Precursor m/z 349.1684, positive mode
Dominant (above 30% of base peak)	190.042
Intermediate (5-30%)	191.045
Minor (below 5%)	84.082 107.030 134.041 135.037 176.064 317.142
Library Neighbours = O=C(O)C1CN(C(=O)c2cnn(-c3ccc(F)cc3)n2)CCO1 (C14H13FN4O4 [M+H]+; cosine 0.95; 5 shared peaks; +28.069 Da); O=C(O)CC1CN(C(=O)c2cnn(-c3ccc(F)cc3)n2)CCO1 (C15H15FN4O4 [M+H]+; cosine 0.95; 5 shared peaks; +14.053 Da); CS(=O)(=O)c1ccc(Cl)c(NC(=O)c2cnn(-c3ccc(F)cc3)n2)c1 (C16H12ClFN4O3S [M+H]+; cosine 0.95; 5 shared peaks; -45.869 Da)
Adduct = [M+H]+
Candidate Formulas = C17H21FN4O3 (+3.9 ppm), C17H21F5N2 (-3.9 ppm), C14H23ClF2N6 (-8.5 ppm), C16H26ClF5 (-9.2 ppm); 59 CHNOPSFCl formulas within 10 ppm
Formula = C17H21FN4O3
Smiles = COCC1CN(C(=O)c2cnn(-c3ccc(F)cc3)n2)CC(C)(C)O1
Instrument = Bruker timsTOF Pro 2
Collision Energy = 40 eV
Ccs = 182.9
